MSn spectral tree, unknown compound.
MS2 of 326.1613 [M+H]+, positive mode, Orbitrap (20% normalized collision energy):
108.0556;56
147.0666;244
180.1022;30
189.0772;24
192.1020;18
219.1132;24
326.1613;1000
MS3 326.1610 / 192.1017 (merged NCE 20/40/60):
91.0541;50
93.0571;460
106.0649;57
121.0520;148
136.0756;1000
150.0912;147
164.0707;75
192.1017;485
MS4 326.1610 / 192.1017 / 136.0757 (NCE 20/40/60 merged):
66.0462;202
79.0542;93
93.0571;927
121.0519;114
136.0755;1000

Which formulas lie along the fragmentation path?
C17H20N5O2+, minus C6H6N4 gives C11H14NO2+, minus C3H4O gives C8H10NO+
What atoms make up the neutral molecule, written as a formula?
C17H19N5O2
Translate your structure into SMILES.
COc1ccc(NC(=O)CCNc2cnc3cnccn23)c(C)c1
Compound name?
3-({IMIDAZO[1,2-A]PYRAZIN-3-YL}AMINO)-N-(4-METHOXY-2-METHYLPHENYL)PROPANAMIDE
